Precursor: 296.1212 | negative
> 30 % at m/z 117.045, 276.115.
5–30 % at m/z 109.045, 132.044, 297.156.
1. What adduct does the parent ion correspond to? [M-H]-
2. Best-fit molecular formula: C17H16FN3O
3. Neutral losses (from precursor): FH (hydrogen fluoride) to 276.115
4. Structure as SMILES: O=C(Cc1ccccc1F)NCCn1cnc2ccccc21
5. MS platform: Bruker timsTOF Pro 2
6. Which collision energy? 20 eV
7. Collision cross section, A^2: 182.7
